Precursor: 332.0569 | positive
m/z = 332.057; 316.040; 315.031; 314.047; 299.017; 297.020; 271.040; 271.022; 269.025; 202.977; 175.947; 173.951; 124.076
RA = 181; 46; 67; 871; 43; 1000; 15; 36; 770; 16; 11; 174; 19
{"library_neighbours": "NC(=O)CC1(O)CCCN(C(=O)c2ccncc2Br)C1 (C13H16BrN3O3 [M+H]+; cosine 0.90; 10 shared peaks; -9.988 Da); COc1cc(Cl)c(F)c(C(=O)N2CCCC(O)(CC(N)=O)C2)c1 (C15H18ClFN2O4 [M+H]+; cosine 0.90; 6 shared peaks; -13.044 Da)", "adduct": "[M+H]+", "formula": "C13H15Cl2N3O3", "precursor_ion": "C13H16Cl2N3O3+", "rdbe": "7", "smiles": "n1cc(Cl)c(C(=O)N2CCCC(O)(CC(N)=O)C2)c(Cl)c1", "instrument": "Bruker timsTOF Pro 2", "collision_energy": "20 eV", "ccs": "166.0"}
